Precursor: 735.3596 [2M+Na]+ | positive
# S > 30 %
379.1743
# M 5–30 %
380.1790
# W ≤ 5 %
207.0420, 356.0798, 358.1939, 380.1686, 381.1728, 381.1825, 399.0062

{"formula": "C19H24N4O3", "precursor_ion": "C38H48N8NaO6+", "fragments": "379.1743 C19H24N4NaO3+", "groups": "amide; pyridine; pyrrolidine", "name": "N-(3-methyl-1-{1H-pyrrolo[2,3-b]pyridine-2-carbonyl}pyrrolidin-3-yl)-2-(oxolan-3-yl)acetamide", "smiles": "CC1(NC(=O)CC2CCOC2)CCN(C(=O)c2cc3cccnc3[nH]2)C1", "instrument": "Bruker timsTOF Pro 2", "collision_energy": "40 eV", "ccs": "251.9"}
